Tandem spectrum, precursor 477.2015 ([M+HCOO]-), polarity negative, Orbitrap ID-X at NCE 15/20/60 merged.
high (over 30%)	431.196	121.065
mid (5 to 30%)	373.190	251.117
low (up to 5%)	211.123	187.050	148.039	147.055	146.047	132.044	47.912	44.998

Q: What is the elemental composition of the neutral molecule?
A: C26H28N2O4
Q: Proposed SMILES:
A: Cc1cccc(C)c1OCC(=O)Nc1cccc(NC(=O)COc2c(C)cccc2C)c1
Q: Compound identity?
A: 2-(2,6-dimethylphenoxy)-N-(3-{[(2,6-dimethylphenoxy)acetyl]amino}phenyl)acetamide
